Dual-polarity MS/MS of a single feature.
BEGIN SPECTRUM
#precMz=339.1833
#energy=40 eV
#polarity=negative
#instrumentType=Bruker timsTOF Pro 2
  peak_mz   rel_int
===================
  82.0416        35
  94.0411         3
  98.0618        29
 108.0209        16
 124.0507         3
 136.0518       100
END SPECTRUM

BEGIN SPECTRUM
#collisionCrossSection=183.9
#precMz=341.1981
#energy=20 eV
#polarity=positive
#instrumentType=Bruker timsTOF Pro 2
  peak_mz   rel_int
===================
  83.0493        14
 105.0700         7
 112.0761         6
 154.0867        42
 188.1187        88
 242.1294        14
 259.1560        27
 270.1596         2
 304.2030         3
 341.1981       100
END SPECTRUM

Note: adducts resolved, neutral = 340.1906 from 339.1833 as [M-H]-; 340.1908 from 341.1981 as [M+H]+.
- Formula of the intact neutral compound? C19H24N4O2
- Annotate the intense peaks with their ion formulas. from the [M+H]+ precursor, 259.1560 C14H19N4O+, 242.1294 C14H16N3O+, 188.1187 C11H14N3+, 154.0867 C8H12NO2+, 83.0493 C5H7O+
- Annotation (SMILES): CC1CC1C(=O)NCCC(=O)Nc1ccnn1CCc1ccccc1
